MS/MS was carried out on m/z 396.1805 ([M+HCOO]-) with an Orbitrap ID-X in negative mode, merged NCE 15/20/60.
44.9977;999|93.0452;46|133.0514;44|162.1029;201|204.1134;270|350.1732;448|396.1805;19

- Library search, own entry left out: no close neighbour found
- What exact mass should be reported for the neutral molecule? 351.1808
- Formula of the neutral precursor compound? C18H21N7O
- Annotate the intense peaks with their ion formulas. 350.1732 C18H20N7O-; 204.1134 C11H14N3O-; 162.1029 C9H12N3-; 133.0514 C6H5N4-; 93.0452 C5H5N2-
- SMILES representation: O=C(CCNc1cnc2cnccn12)N1CCN(c2ccccn2)CC1
- Name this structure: 3-({IMIDAZO[1,2-A]PYRAZIN-3-YL}AMINO)-1-[4-(PYRIDIN-2-YL)PIPERAZIN-1-YL]PROPAN-1-ONE
